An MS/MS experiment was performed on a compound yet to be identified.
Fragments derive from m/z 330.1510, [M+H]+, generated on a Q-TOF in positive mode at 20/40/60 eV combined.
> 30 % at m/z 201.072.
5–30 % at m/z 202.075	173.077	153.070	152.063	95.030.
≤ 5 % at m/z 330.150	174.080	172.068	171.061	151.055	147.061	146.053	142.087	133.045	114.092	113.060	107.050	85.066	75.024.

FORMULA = C19H20FNO3
SMILES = O=C(NCc1ccc(Oc2ccc(F)cc2)cc1)C1CCOCC1
